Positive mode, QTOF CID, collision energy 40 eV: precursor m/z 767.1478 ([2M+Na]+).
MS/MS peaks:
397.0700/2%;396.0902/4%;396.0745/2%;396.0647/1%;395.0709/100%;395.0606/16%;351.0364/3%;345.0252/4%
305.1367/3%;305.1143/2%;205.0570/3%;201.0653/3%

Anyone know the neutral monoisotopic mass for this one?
372.0780
Identify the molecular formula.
C18H16N2O5S
